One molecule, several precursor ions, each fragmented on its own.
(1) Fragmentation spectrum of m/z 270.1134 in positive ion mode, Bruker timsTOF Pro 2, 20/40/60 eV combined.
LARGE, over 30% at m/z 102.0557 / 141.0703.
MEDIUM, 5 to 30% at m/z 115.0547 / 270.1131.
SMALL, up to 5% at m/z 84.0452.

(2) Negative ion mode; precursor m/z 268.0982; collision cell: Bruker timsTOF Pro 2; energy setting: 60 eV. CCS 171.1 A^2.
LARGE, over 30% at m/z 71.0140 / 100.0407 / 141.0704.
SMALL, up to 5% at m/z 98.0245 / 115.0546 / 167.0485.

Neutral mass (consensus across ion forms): 269.1061 from 270.1134 as [M+H]+; 269.1055 from 268.0982 as [M-H]-
State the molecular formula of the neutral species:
C16H15NO3
Fragmentation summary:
from the [M-H]- precursor, 141.0704 C11H9-, 100.0407 C4H6NO2-, 71.0140 C3H3O2-
Enter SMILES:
O=C(O)C1CN(C(=O)Cc2cccc3ccccc23)C1
